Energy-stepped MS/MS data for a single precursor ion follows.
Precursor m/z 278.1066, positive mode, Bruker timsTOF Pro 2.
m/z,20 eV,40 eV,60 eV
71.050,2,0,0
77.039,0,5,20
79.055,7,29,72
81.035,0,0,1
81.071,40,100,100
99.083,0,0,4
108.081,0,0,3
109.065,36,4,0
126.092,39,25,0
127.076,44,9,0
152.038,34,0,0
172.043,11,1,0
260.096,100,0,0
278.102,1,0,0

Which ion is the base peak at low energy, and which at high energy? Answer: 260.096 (C11H18NO4S+) and 81.071 (C6H9+), respectively.
Adduct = [M+H]+
Fragments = 260.096 C11H18NO4S+, 172.043 C7H10NO2S+, 152.038 C4H10NO3S+, 127.076 C7H11O2+, 126.092 C7H12NO+, 109.065 C7H9O+, 81.071 C6H9+, 79.055 C6H7+
Formula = C11H19NO5S
Smiles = O=C(O)C1CCC(NS(=O)(=O)C2CCOC2)CC1
Name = 4-(oxolane-3-sulfonamido)cyclohexane-1-carboxylic acid
